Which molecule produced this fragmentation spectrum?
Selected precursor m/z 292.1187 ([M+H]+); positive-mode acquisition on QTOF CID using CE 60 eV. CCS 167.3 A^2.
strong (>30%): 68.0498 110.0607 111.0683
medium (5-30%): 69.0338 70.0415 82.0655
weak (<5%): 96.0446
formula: C15H17NO5
smiles: COC(=O)c1ccc(OCc2nc(C)c(C)o2)c(OC)c1
